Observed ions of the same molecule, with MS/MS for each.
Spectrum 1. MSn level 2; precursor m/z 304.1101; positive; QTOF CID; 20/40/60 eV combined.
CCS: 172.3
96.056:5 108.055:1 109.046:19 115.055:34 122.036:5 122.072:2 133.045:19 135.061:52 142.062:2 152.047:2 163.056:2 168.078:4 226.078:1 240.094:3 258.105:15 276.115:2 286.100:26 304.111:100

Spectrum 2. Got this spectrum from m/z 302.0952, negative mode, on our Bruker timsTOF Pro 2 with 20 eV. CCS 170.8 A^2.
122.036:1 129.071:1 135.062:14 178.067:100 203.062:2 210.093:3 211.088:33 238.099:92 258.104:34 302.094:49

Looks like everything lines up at 303.1028 from 304.1101 as [M+H]+; 303.1025 from 302.0952 as [M-H]- neutral.
FORMULA	C15H14FN3O3
FRAGMENTS	from the [M+H]+ precursor, 286.100 C15H13FN3O2+; 135.061 C9H8F+; 133.045 C9H6F+; 115.055 C9H7+; 109.046 C7H6F+
SMILES	O=C(O)Cn1ccc(NC(=O)C2(c3cccc(F)c3)CC2)n1
